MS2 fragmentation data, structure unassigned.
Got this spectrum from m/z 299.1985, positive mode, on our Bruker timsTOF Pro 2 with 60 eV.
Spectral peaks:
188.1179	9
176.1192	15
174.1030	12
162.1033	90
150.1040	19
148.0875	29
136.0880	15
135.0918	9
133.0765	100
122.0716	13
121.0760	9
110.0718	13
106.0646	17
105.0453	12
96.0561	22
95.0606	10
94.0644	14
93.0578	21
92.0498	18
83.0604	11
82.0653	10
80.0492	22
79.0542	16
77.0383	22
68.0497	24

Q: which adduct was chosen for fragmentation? [M+H]+. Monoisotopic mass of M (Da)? 298.1906. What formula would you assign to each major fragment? 162.1033 C9H12N3+; 148.0875 C8H10N3+; 133.0765 C8H9N2+; 80.0492 C5H6N+; 68.0497 C4H6N+. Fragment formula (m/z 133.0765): C8H9N2+. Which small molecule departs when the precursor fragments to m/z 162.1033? C7H11N3. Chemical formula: C16H22N6. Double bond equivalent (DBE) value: 9. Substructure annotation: piperidine, pyrazole, pyrimidine. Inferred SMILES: Cc1cc(N2CCC(c3cc(N)[nH]n3)CC2)nc(C2CC2)n1.
